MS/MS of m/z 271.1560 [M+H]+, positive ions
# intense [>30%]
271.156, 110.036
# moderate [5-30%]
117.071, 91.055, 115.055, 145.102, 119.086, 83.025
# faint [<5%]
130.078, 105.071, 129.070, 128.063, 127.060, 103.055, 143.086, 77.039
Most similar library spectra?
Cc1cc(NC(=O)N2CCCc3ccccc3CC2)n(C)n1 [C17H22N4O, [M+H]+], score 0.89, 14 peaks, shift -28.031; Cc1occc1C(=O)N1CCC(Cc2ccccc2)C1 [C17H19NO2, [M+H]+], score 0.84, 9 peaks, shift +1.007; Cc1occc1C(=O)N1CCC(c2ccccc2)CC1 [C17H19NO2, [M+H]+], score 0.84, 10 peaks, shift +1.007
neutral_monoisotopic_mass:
270.1481
What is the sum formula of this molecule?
C15H18N4O
Peak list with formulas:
145.102 C11H13+; 117.071 C9H9+; 115.055 C9H7+; 110.036 C4H4N3O+; 91.055 C7H7+
From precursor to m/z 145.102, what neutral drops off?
C4H6N4O
Structure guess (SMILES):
C1CCc2ccccc2CCN1C(=O)c1ncn(C)n1
Instrument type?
Bruker timsTOF Pro 2
CE:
stepped 20/40/60 eV
CCS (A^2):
157.4
